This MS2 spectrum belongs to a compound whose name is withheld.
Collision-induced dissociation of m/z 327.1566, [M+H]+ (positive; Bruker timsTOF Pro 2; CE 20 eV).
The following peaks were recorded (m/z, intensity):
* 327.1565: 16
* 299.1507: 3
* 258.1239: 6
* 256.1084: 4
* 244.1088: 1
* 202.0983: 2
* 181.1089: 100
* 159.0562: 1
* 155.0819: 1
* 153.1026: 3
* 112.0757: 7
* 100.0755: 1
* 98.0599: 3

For [M+H]+ the neutral molecule weighs 327.1566 - 1.0073 = 326.1493.
Formula: C16H18N6O2, +0.6 ppm, RDBE 11 (one of 43 candidates at 10 ppm).
Here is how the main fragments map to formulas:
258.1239 C14H16N3O2+, loss of C2H3N3
256.1084 C14H14N3O2+, loss of C2H5N3
181.1089 C8H13N4O+, loss of C8H6N2O
112.0757 C6H10NO+, loss of C10H9N5O
Substructures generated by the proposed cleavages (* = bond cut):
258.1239 *CC1CN(Cc2nnc(-c3ccccc3)o2)CCO1
256.1084 *CC1CN(Cc2nnc(-c3ccccc3)o2)CCO1
181.1089 *CN1CCOC(Cn2ccnn2)C1
112.0757 *CC1CN(C*)CCO1
Result: 4-[(5-phenyl-1,3,4-oxadiazol-2-yl)methyl]-2-[(1H-1,2,3-triazol-1-yl)methyl]morpholine | C16H18N6O2 | n1nccn1CC1CN(Cc2nnc(-c3ccccc3)o2)CCO1
Spatial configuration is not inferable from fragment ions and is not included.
